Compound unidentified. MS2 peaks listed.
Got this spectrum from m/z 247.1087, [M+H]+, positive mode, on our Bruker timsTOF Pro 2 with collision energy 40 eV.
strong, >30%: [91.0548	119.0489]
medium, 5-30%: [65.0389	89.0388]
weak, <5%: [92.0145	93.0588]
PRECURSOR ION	C13H15N2O3+
FORMULA	C13H14N2O3
RDBE	8
SMILES	Cc1cccc(C(=O)NC2CCC(=O)NC2=O)c1
